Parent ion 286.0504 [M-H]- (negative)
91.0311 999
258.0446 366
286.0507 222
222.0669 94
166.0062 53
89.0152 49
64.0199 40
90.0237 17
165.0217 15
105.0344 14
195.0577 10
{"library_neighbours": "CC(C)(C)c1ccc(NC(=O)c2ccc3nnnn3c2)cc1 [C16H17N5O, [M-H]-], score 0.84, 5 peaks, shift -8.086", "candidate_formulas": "C10H13N3O5S (+0.3 ppm), C13H10ClN5O (+1.0 ppm), C13H9F4NO2 (+2.6 ppm), C10H13F4NO2S (-9.2 ppm), C9H16Cl2FN3O2 (-9.3 ppm); 45 CHNOPSFCl formulas within 10 ppm", "formula": "C13H10ClN5O", "fragments": "166.0062 C8H5ClNO-", "smiles": "Cc1cc(Cl)ccc1NC(=O)c1ccc2nnnn2c1", "instrument": "Bruker timsTOF Pro 2", "collision_energy": "stepped 20/40/60 eV", "ccs": "162.1"}
